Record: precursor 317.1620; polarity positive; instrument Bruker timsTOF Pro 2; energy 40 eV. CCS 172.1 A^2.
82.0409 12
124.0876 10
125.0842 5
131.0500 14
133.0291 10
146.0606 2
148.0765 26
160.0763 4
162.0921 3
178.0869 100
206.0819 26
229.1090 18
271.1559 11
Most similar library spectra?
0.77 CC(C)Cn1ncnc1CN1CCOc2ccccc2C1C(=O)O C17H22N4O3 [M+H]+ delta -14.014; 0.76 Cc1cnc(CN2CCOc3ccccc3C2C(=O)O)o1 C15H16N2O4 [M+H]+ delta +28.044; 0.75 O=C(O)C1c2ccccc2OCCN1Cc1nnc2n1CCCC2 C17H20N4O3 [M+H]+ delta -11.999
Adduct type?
[M+H]+
Formula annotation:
C16H20N4O3
Peak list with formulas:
229.1090 C12H13N4O+; 206.0819 C11H12NO3+; 178.0869 C10H12NO2+; 148.0765 C9H10NO+; 131.0500 C9H7O+
Annotation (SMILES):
CC(C)n1ncnc1CN1CCOc2ccccc2C1C(=O)O
